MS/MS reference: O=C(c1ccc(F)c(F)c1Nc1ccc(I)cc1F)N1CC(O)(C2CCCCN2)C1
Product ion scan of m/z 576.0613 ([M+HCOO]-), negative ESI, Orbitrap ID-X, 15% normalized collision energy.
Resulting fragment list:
530.0538|1.00 [C21H20F3IN3O2-]
404.9702|0.10
384.9626|0.03
293.1100|0.40
235.9369|0.42 [C6H4FIN-]
126.9047|0.06 [I-]
